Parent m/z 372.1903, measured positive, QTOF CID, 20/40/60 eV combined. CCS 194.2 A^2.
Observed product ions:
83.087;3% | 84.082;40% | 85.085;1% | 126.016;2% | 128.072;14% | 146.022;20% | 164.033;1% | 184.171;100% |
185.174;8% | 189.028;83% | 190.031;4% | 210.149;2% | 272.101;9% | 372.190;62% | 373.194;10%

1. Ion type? [M+H]+
2. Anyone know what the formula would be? C18H24F3N3O2
3. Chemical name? 4-(cyclopentylmethoxy)-N-[4-(trifluoromethyl)pyridin-2-yl]piperidine-1-carboxamide
4. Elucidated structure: O=C(Nc1cc(C(F)(F)F)ccn1)N1CCC(OCC2CCCC2)CC1
